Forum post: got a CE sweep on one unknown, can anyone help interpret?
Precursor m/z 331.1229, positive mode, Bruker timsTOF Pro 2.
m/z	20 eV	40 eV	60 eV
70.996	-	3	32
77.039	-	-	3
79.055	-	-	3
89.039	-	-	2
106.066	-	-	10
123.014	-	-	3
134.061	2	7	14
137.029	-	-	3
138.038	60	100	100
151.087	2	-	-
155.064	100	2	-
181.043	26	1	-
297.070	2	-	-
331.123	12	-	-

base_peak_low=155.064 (C7H11N2S+); base_peak_high=138.038 (C7H8NS+)
adduct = [M+H]+
fragments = 181.043 C8H9N2OS+, 155.064 C7H11N2S+, 138.038 C7H8NS+, 134.061 C8H8NO+
formula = C16H18N4O2S
smiles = C1(c2nc(CNC(=O)NCc3cccc(C(N)=O)c3)cs2)CC1
